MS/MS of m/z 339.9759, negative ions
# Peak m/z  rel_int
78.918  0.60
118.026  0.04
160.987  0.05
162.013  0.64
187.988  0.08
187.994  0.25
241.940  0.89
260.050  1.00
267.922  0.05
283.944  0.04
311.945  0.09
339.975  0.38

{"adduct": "[M-H]-", "formula": "C12H12BrN3O2S", "neutral_losses": "BrH (hydrogen bromide) to 260.050", "diagnostic_ions": "78.918 = bromide", "smiles": "O=C(Nc1cc(-c2ccc(Br)s2)n[nH]1)C1CCCO1", "name": "N-[3-(5-bromothiophen-2-yl)-1H-pyrazol-5-yl]oxolane-2-carboxamide", "instrument": "Bruker timsTOF Pro 2", "collision_energy": "40 eV", "ccs": "192.4"}
